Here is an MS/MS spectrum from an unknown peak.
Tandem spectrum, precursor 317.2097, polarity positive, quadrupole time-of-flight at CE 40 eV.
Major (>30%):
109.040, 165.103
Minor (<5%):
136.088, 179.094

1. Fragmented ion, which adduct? [M+H]+
2. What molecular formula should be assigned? C16H24N6O
3. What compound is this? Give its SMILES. CCCCn1cc(C(=O)N2CCCC2c2n[nH]c(C)n2)c(C)n1
